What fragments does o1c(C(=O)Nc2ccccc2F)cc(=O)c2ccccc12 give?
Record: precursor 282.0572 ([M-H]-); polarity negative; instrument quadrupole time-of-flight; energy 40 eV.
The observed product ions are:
77.041   7 | 101.040   11 C8H5- | 142.029   7 C9H4NO- | 145.029   100 C9H5O2-
